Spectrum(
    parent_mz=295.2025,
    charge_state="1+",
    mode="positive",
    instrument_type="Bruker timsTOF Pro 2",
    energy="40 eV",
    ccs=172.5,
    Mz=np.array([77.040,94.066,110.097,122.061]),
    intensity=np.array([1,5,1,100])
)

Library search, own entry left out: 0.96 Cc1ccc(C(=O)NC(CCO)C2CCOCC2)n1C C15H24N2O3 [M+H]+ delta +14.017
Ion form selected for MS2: [M+H]+
Formula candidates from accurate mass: C16H26N2O3 (+3.0 ppm), C15H31ClO3 (-3.2 ppm), C14H28F2N2S (+3.7 ppm), C16H26F4 (-6.3 ppm); 14 CHNOPSFCl formulas within 10 ppm
What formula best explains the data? C16H26N2O3
Fragment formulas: 122.061 C7H8NO+, 94.066 C6H8N+
Hydrogen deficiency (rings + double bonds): 5
Structure, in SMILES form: CCOC1CC(O)(CNC(=O)c2ccc(C)n2C)C1(C)C
